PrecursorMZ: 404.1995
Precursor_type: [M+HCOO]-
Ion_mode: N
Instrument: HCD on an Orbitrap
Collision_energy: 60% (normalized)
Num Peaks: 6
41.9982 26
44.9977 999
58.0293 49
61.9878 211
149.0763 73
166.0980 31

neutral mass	359.2009
formula	C20H26FN3O2
fragments	166.0980 C8H12N3O-, 58.0293 C2H4NO-
smiles	c1(C)n[nH]c(C)c1CCC(=O)N1CCC(CO)(Cc2ccc(F)cc2)C1
